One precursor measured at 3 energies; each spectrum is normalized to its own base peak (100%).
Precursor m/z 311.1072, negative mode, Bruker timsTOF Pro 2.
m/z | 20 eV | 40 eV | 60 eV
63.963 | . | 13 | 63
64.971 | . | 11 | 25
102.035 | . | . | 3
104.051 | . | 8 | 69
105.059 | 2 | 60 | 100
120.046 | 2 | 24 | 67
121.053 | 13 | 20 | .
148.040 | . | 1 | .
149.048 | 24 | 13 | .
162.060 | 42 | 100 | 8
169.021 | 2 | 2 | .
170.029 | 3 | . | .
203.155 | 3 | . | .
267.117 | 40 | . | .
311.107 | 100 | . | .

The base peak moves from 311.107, C14H19N2O4S-, at the lowest energy to 105.059, C7H7N-, at the highest.
{"adduct": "[M-H]-", "fragments": "267.117 C13H19N2O2S-, 162.060 C6H12NO2S-, 149.048 C8H7NO2-, 121.053 C7H7NO-, 120.046 C7H6NO-, 105.059 C7H7N-, 104.051 C7H6N-, 64.971 HO2S-", "formula": "C14H20N2O4S", "smiles": "CC1CCCN(S(=O)(=O)N(C)c2ccc(C(=O)O)cc2)C1"}
